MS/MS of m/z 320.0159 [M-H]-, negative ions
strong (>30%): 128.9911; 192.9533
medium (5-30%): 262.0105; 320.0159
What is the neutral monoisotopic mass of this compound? 321.0238. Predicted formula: C12H13ClFNO4S. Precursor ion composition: C12H12ClFNO4S-. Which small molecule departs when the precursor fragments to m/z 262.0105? C2H2O2. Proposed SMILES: O=C(O)CN(CC1CC1)S(=O)(=O)c1ccc(F)c(Cl)c1. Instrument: Bruker timsTOF Pro 2. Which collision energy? 20/40/60 eV combined. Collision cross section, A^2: 166.8.
